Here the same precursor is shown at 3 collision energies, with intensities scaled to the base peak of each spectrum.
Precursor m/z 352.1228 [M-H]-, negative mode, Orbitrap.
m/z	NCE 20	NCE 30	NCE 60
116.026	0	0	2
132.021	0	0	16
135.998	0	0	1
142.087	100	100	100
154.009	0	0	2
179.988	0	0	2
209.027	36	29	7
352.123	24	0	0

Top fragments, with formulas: 209.027 C10H9O3S-, 142.087 C7H12NO2-
Formula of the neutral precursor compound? C17H23NO5S
Proposed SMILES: CCS(=O)(=O)c1ccc(CC(=O)NC2(C(=O)O)CCCCC2)cc1
